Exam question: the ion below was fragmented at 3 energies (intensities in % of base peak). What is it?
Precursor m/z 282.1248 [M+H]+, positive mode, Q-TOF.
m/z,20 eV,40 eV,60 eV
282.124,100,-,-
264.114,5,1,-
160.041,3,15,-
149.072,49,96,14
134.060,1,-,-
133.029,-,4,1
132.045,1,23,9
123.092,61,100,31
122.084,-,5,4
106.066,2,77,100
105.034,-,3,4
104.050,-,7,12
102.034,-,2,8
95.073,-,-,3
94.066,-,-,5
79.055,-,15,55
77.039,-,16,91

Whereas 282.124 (C16H16N3O2+) is the most intense fragment under gentle conditions, 106.066 (C7H8N+) prevails under harsh ones.
1. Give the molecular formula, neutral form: C16H15N3O2
2. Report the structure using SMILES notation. c1(NC(=O)Cc2noc3ccccc23)cc(C)cc(C)n1
3. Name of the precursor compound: 2-(1,2-benzoxazol-3-yl)-N-(4,6-dimethylpyridin-2-yl)acetamide
